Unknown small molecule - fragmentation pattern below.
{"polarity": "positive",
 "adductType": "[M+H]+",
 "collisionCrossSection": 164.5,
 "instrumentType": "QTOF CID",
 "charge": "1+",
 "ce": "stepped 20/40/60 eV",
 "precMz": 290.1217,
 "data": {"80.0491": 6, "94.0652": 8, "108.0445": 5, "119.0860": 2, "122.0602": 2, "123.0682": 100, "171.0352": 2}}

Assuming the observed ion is [M+H]+, M is 290.1217 - 1.0073 = 289.1144 Da.
Formula: C16H19NO2S, +2.7 ppm, RDBE 8 (one of 28 candidates at 10 ppm).
Major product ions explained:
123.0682 C7H9NO+, loss of C9H11OS
108.0445 C6H6NO+, loss of C10H14OS
94.0652 C6H8N+, loss of C10H12O2S
80.0491 C5H6N+, loss of C11H14O2S
Identified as 4-{[(3,5-dimethylphenyl)methanesulfinyl]methyl}-1-methyl-1,2-dihydropyridin-2-one (C16H19NO2S); SMILES: Cc1cc(C)cc(CS(=O)Cc2ccn(C)c(=O)c2)c1
